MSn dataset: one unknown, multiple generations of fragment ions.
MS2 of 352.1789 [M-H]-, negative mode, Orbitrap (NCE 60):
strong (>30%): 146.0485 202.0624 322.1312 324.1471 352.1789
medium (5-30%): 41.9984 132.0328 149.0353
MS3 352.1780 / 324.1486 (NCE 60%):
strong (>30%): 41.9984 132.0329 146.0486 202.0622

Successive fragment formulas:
C19H22N5O2-, minus C2H4 gives C17H18N5O2-
{"formula": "C19H23N5O2", "smiles": "CCn1cc(C2CCN(C(=O)c3ccc4[nH]c(=O)n(C)c4c3)CC2)cn1"}
